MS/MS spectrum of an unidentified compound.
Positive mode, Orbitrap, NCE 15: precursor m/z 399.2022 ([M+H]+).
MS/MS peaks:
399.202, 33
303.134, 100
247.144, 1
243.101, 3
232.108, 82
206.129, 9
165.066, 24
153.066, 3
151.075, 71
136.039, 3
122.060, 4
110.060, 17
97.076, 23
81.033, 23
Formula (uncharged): C21H26N4O4
Write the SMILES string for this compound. COc1ccc(CNC(=O)NCC(c2ccco2)n2nc(C)cc2C)cc1OC
